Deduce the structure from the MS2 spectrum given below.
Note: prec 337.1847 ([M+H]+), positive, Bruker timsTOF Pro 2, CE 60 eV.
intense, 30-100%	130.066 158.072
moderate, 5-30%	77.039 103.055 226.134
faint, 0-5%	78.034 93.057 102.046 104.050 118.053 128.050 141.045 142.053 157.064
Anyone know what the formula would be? C17H22F2N4O. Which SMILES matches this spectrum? OCC(F)(F)CNCc1cn(C2CCCC2)nc1-c1ccccn1.
